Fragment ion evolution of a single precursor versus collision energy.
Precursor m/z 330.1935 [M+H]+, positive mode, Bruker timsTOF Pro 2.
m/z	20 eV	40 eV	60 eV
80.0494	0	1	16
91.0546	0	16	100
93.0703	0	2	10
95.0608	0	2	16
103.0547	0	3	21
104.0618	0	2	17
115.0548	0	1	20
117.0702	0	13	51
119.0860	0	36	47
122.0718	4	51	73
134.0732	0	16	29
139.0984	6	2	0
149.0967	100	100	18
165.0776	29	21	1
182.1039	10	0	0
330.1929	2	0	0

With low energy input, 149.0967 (C10H13O+) is the prominent product ion; with high energy input, 91.0546 (C7H7+) is.
{"fragments": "182.1039 C7H12N5O+; 165.0776 C7H9N4O+; 149.0967 C10H13O+; 122.0718 C6H8N3+; 119.0860 C9H11+; 117.0702 C9H9+; 115.0548 C9H7+; 104.0618 C8H8+", "formula": "C17H23N5O2", "smiles": "COc1ccc(C)cc1C(C)NC(=O)NCCNc1ncccn1"}
